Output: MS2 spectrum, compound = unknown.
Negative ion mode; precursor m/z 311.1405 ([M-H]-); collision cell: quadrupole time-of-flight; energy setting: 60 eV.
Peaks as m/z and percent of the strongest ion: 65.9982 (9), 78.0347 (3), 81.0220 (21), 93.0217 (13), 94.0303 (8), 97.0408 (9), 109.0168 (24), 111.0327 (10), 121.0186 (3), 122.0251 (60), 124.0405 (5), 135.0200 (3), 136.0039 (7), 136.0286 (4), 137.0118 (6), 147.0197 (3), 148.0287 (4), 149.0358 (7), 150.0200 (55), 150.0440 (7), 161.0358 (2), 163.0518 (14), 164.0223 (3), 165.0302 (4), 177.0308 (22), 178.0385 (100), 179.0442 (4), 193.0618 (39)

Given [M-H]-, one obtains M = 311.1405 + 1.0073 = 312.1478 Da.
Q: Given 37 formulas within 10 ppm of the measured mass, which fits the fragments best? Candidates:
C18H20N2O3 +1.2 ppm, 99%
C15H21FN2O4 -2.4 ppm, 99%
C13H21ClN6O +4.0 ppm, 99%
C12H21N6O2P +4.5 ppm, 99%
C15H24N2O3S -9.6 ppm, 99%
Result: C18H20N2O3 (+1.2 ppm, RDBE 10). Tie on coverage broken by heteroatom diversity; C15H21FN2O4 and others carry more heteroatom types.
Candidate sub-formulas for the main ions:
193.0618 C9H9N2O3-, loss of C9H10
178.0385 C8H6N2O3-, loss of C10H13
177.0308 C8H5N2O3-, loss of C10H14
163.0518 C8H7N2O2-, loss of C10H12O
150.0200 C7H4NO3-, loss of C11H15N
122.0251 C6H4NO2-, loss of C12H15NO
109.0168 C5H3NO2-, loss of C13H16NO
93.0217 C5H3NO-, loss of C13H16NO2
81.0220 C4H3NO-, loss of C14H16NO2
ID: COc1cc(=O)[nH]cc1C(=O)N(C)CC1CCc2ccccc21  FORMULA: C18H20N2O3
